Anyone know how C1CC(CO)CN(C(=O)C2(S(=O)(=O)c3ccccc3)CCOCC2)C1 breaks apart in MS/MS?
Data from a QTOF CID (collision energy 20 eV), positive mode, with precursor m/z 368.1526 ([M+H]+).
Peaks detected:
125.0062 8 C6H5OS+
128.1077 6 C7H14NO+
196.1335 33 C11H18NO2+
226.1440 100 C12H20NO3+
350.1424 3 C18H24NO4S+
368.1527 89 C18H26NO5S+
Ion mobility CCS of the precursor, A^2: 178.4
